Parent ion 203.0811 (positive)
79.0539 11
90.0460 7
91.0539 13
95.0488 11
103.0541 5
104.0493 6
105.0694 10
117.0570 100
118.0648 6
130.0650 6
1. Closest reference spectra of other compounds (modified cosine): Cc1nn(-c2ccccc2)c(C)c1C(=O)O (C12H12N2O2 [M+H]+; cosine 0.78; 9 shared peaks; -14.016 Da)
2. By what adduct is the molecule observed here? [M+H-H2O]+
3. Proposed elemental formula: C11H12N2O3
4. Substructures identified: carboxylic acid; urea; benzene ring
5. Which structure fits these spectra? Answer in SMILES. Cc1c(C(=O)O)cccc1N1CCNC1=O
6. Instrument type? Orbitrap ID-X
7. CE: NCE 60%
